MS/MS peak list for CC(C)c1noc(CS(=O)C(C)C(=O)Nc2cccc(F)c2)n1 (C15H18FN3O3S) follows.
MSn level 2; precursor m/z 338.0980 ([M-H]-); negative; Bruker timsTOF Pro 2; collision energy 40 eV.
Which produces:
	90.034 = 28
	109.040 = 166
	110.040 = 999
	114.001 = 51
	124.064 = 194
	128.977 = 23
	164.052 = 45
	166.067 = 30
	171.023 = 160
	183.060 = 35
CCS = 181.3
